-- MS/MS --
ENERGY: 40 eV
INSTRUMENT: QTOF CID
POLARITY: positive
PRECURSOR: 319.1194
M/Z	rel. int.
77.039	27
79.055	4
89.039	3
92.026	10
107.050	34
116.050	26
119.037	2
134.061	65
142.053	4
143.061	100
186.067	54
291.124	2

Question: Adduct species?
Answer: [M+H]+
Question: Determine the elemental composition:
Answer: C18H14N4O2
Question: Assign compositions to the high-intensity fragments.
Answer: 107.050 C7H7O+, 89.039 C7H5+, 79.055 C6H7+, 77.039 C6H5+
Question: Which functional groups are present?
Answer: methoxy; benzene ring; pyrimidine
Question: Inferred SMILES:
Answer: COc1ccc(-c2nn3cnc4c(C)cccc4c3nc2=O)cc1
